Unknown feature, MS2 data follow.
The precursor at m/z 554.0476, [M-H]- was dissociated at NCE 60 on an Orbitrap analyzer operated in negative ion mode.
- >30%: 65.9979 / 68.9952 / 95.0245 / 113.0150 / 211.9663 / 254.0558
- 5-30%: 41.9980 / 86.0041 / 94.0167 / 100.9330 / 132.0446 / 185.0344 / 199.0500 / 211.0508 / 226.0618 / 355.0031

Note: [M-H]- assumed; M = 554.0476 + 1.0073 = 555.0549 Da.
Got 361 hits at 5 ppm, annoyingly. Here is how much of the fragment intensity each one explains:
C20H14Cl2F3N9O3 0.0 ppm, 97%
C19H14F5N3O11 0.0 ppm, 97%
C21H11F6N7O3S +0.1 ppm, 97%
C16H19Cl2F4N5O8 +0.4 ppm, 97%
C22H17Cl2F6N3O3 -0.4 ppm, 97%
NOTE: C22H17Cl2F6N3O3 and C19H14F5N3O11 tie on coverage -> reporting C22H17Cl2F6N3O3 (-0.4 ppm, RDBE 12)
Can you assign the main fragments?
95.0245 C4H3N2O-, loss of C18H13Cl2F6NO2
68.9952 CF3-, loss of C21H16Cl2F3N3O3
65.9979 C3NO-, loss of C19H16Cl2F6N2O2
41.9980 CNO-, loss of C21H16Cl2F6N2O2; cyanate
On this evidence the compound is Fluralaner (C22H17Cl2F6N3O3), SMILES Cc1cc(C2=NOC(c3cc(Cl)cc(Cl)c3)(C(F)(F)F)C2)ccc1C(=O)NCC(=O)NCC(F)(F)F.
